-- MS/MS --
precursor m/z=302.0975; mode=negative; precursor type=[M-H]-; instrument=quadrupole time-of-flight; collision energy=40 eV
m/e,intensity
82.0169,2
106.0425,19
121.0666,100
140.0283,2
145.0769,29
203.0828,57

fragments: 121.0666 C8H9O-
formula: C15H17N3O2S
smiles: CCc1ccccc1OCC(=O)Nc1nnc(C2CC2)s1
name: N-(5-cyclopropyl-1,3,4-thiadiazol-2-yl)-2-(2-ethylphenoxy)acetamide
